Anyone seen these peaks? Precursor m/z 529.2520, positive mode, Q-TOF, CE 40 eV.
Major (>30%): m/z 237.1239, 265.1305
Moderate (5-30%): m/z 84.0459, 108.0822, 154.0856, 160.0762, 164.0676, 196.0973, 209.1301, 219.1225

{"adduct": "[2M+H]+", "neutral_mass": "264.1222", "formula": "C12H16N4O3", "fragments": "265.1305 C12H17N4O3+, 154.0856 C8H12NO2+, 108.0822 C7H10N+, 84.0459 C4H6NO+", "name": "rac-(3aR,6aS)-1-(1-methyl-1H-1,2,3-triazole-4-carbonyl)-octahydrocyclopenta[b]pyrrole-3a-carboxylic acid", "smiles": "Cn1cc(C(=O)N2CCC3(C(=O)O)CCCC23)nn1"}
